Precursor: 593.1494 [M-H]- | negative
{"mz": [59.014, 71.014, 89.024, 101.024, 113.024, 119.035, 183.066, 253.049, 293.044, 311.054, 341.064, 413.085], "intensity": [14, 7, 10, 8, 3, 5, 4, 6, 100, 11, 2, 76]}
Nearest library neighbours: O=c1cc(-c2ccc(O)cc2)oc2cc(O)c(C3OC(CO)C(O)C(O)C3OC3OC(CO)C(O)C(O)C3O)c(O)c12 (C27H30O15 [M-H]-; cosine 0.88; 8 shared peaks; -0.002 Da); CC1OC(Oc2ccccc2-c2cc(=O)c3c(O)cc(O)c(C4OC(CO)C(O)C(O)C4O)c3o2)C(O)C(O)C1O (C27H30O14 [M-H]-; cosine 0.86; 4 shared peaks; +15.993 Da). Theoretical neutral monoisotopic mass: 594.1585. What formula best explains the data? C27H30O15. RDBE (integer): 13. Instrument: Orbitrap ID-X. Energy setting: NCE 30.
